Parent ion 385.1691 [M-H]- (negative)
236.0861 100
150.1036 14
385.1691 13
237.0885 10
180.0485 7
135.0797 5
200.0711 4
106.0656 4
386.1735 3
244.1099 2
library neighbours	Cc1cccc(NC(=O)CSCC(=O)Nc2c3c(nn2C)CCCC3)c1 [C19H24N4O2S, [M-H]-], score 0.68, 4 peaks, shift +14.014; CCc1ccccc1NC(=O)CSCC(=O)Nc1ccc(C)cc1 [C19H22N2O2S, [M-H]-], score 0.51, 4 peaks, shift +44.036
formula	C20H26N4O2S
fragments	236.0861 C11H14N3OS-, 180.0485 C9H10NOS-, 150.1036 C8H12N3-
smiles	Cc1ccc(NC(=O)CSC(C)C(=O)Nc2c3c(nn2C)CCCC3)cc1
instrument	Bruker timsTOF Pro 2
collision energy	stepped 20/40/60 eV
ccs	256.4
